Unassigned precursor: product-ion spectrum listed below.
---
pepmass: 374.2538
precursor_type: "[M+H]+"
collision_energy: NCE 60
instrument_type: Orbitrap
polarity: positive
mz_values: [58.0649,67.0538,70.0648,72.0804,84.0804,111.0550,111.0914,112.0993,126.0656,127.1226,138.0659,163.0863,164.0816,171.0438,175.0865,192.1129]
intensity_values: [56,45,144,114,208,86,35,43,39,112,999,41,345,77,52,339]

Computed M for [M+H]+: 374.2538 - 1.0073 = 373.2465
We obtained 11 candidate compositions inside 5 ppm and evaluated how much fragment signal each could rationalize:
C15H31F4N5O +0.1 ppm, 25%
C15H32ClN9 -1.1 ppm, 56%
C18H30F3N5 +3.2 ppm, 28%
C20H31N5O2 -3.4 ppm, 100%
C11H33FN9O2P -3.7 ppm, 29%
Checked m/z 111.0550 again - fits C5H7N2O+ under C20H31N5O2, nothing fits under C15H32ClN9.
The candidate C20H31N5O2 wins on explained fragment intensity; error -3.4 ppm, RDBE 8.
Consistent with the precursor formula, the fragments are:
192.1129 C10H14N3O+, loss of C10H18N2O
164.0816 C8H10N3O+, loss of C12H22N2O
138.0659 C6H8N3O+, loss of C14H24N2O
127.1226 C7H15N2+, loss of C13H17N3O2
111.0550 C5H7N2O+, loss of C15H25N3O
84.0804 C5H10N+, loss of C15H22N4O2; tetrahydropyridinium (piperidine type)
72.0804 C4H10N+, loss of C16H22N4O2
70.0648 C4H8N+, loss of C16H24N4O2
58.0649 C3H8N+, loss of C17H24N4O2
Assigned: 3-(4-{[4-(4-ethylpiperazin-1-yl)but-2-yn-1-yl]oxy}piperidin-1-yl)-1-methyl-1,2-dihydropyrazin-2-one / C20H31N5O2 / CCN1CCN(CC#CCOC2CCN(c3nccn(C)c3=O)CC2)CC1
